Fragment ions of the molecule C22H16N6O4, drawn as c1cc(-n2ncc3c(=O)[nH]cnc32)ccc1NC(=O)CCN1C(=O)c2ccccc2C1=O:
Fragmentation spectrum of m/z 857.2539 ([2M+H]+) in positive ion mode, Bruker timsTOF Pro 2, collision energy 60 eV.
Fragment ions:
228.101, 0.04 / 228.089, 0.06 / 203.060, 0.03 / 202.061, 0.12 / 202.051, 0.62 / 162.041, 0.04 / 161.036, 0.03 / 160.040, 1.00
Ion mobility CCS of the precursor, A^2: 285.5
